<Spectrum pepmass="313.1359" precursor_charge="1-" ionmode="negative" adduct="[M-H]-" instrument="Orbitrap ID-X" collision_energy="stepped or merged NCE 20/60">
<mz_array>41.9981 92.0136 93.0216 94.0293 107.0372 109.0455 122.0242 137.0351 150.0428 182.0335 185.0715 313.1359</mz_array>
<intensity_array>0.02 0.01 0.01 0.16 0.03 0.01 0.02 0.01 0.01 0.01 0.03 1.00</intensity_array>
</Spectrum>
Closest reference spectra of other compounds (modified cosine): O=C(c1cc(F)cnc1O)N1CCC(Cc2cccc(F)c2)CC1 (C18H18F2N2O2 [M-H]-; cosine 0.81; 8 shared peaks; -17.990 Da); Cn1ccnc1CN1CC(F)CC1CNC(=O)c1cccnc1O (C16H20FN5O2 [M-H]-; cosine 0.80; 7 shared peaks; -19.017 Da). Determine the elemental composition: C18H19FN2O2. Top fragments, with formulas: 94.0293 C5H4NO-. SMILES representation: O=C(c1ccc[nH]c1=O)N1CCC(Cc2ccc(F)cc2)CC1.
